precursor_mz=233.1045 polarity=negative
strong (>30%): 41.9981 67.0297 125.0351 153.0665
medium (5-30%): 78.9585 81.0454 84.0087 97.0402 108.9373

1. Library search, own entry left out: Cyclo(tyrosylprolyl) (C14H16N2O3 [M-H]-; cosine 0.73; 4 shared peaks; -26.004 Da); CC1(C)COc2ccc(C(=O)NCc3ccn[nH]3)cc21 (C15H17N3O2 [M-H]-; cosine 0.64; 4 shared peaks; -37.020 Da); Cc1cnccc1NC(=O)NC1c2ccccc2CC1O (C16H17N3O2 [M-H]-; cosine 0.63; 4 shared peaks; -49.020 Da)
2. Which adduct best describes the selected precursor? [M-H]-
3. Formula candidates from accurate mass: C11H14N4O2 (+0.4 ppm), C11H22OS2 (+2.4 ppm), C6H15ClN8 (+4.1 ppm), C8H15FN4O3 (-4.5 ppm)
4. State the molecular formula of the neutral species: C11H14N4O2
5. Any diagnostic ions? 41.9981 = cyanate
6. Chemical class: Carboxylic acids and derivatives / Amino acids, peptides, and analogues
7. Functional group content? lactam; piperazine; pyrrolidine; imidazole
8. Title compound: Cyclo(his-pro)
9. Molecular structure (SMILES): O=C1NC(Cc2cnc[nH]2)C(=O)N2CCCC12
10. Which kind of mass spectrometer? Orbitrap ID-X
11. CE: NCE 60
